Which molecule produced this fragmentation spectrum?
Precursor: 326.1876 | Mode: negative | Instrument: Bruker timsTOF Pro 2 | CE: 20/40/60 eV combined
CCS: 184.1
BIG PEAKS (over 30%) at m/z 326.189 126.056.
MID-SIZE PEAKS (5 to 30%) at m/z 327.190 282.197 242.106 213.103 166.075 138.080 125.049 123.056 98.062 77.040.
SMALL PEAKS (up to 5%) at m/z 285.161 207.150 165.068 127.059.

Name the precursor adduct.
[M-H]-
Molecular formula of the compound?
C19H25N3O2
Structure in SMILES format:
Cc1noc(C(C)C)c1NC(=O)N1CCCCC1c1ccccc1
